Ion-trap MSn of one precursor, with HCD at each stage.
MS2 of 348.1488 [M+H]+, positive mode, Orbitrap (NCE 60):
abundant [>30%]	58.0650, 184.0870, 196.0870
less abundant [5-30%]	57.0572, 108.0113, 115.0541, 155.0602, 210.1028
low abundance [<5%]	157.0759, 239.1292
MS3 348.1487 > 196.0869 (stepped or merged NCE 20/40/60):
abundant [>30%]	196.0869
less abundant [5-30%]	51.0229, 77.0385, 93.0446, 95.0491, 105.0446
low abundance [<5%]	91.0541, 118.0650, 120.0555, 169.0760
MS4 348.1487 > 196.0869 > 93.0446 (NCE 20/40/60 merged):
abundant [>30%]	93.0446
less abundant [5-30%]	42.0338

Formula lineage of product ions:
C16H22N5O2S+ -(C4H12N2O2S)-> C12H10N3+
{"formula": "C16H21N5O2S", "smiles": "CN(C)S(=O)(=O)N(C)C1CN(c2ccc(-c3ccccc3)nn2)C1"}
